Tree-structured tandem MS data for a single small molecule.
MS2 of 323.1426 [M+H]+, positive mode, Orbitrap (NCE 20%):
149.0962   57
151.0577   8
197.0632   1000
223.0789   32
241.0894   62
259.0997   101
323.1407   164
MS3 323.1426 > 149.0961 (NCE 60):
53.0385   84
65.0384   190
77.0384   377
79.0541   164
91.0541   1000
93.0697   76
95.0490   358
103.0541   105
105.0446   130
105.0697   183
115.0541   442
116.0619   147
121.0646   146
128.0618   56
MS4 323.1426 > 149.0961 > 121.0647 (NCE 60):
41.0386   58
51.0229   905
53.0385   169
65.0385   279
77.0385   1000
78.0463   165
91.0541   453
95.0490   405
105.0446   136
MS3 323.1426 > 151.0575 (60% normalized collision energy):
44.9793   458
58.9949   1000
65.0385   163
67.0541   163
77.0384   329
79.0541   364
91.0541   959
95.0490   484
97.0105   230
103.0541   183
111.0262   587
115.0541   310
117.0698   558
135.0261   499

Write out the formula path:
C16H23N2O3S+ -(C6H10N2O2S)-> C10H13O+ -(C2H4)-> C8H9O+
C16H23N2O3S+ -(C7H12N2O3)-> C9H11S+
Q: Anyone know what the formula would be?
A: C16H22N2O3S
Q: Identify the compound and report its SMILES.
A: c1cc(C(C)(C)C)cc(S(=O)(=O)n2ccc(C)n2)c1OCC
